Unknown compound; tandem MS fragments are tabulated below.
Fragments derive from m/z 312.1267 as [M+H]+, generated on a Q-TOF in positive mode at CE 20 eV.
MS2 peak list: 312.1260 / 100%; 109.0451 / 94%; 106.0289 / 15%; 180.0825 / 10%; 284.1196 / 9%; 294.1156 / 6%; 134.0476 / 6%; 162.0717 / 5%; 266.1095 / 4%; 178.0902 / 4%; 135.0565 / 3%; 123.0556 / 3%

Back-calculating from [M+H]+, 312.1267 - 1.0073 yields a neutral mass of 311.1194 Da.
10 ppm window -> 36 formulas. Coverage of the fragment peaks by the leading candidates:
C13H15F2N5O2 +0.1 ppm, 88%
C14H19FN3O2P -1.5 ppm, 88%
C15H19ClFN3O -2.1 ppm, 86%
C16H14FN5O +3.8 ppm, 98%
We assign C16H14FN5O, which fits the MS/MS peaks best (+3.8 ppm; RDBE = 12).
Sub-formulas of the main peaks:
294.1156 C16H13FN5+, loss of water (H2O)
109.0451 C7H6F+, loss of C9H9N5O; fluorobenzyl
106.0289 C6H4NO+, loss of C10H11FN4
Portions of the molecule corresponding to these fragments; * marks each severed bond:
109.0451 *Cc1ccccc1F
106.0289 *C(=O)c1cccnc1
Verdict: Cc1c(NC(=O)c2cccnc2)nnn1Cc1ccccc1F (formula C16H14FN5O).
Caveat: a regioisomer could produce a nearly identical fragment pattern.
